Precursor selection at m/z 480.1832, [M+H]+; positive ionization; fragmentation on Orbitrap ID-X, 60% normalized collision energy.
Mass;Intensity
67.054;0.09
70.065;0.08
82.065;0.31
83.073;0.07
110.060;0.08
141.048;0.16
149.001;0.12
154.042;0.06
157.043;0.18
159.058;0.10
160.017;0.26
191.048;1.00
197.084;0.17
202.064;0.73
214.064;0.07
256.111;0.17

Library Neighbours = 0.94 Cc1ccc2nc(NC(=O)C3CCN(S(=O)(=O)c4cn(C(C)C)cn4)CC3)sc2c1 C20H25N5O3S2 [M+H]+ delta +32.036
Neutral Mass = 479.1758
Formula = C22H30ClN5O3S
Precursor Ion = C22H31ClN5O3S+
Smiles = CC(C)n1cnc(S(=O)(=O)N2CCC(C(=O)N3CCN(c4cccc(Cl)c4)CC3)CC2)c1
Name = 1-(3-CHLOROPHENYL)-4-(1-{[1-(PROPAN-2-YL)-1H-IMIDAZOL-4-YL]SULFONYL}PIPERIDINE-4-CARBONYL)PIPERAZINE
